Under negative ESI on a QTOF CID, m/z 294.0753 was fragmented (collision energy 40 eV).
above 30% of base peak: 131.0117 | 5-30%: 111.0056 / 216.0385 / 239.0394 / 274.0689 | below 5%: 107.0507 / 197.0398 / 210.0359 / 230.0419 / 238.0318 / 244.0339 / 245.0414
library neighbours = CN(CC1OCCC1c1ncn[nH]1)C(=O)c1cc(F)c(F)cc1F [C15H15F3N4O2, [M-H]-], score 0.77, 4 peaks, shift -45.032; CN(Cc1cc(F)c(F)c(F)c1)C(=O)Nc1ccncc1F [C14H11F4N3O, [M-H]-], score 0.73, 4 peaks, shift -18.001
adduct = [M-H]-
formula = C15H12F3NO2
neutral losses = FH (hydrogen fluoride) to 274.0689
smiles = Fc1ccc(C(=O)N(C)Cc2cccc(O)c2)c(F)c1F
